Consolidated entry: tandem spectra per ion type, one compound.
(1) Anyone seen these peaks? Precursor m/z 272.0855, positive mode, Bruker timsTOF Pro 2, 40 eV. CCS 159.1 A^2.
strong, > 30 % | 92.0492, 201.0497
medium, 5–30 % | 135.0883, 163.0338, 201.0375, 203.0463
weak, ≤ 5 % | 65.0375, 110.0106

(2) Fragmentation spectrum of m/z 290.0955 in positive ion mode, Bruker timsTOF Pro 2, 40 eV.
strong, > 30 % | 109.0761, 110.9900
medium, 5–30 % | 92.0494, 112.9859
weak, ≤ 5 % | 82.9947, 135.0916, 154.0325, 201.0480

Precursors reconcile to 289.0888 from 272.0855 as [M+H-H2O]+; 289.0882 from 290.0955 as [M+H]+.
formula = C14H15N3O2S
fragments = from the [M+H-H2O]+ precursor, 92.0492 C6H6N+
smiles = c1ccsc1C(=O)NC(C)C(=O)Nc1cc(C)ccn1
